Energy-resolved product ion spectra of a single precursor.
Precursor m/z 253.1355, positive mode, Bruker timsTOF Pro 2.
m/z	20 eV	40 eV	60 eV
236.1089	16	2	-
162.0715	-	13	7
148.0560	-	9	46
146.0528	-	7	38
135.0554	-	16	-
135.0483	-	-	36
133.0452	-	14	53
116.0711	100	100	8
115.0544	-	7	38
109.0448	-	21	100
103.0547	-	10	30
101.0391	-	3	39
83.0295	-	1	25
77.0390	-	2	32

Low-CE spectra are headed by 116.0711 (C5H10NO2+); high-CE spectra are headed by 109.0448 (C7H6F+).
ADDUCT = [M+H]+
FRAGMENTS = 236.1089 C13H15FNO2+, 162.0715 C10H9FN+, 148.0560 C9H7FN+, 146.0528 C10H7F+, 135.0483 C8H6FN+, 133.0452 C9H6F+, 116.0711 C5H10NO2+, 115.0544 C9H7+
FORMULA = C13H17FN2O2
SMILES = COCC(=O)N1CCNC(c2cccc(F)c2)C1
